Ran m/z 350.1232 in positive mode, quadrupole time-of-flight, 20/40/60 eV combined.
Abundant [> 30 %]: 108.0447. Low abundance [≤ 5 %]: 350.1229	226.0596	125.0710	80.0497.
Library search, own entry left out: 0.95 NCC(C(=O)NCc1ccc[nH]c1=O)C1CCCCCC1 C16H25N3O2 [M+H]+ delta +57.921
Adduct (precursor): [M+H]+
What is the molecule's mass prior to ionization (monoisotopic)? 349.1150
Possible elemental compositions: C16H14F3N5O (+2.5 ppm), C15H24FNO3S2 (-6.4 ppm), C11H21ClN7O2P (-6.8 ppm); 76 CHNOPSFCl formulas within 10 ppm
Neutral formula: C16H14F3N5O
Fragment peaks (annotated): 108.0447 C6H6NO+, 80.0497 C5H6N+
Can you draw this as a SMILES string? Cc1[nH]ccc1C(=O)NC(c1cccc(C(F)(F)F)c1)c1nnc[nH]1
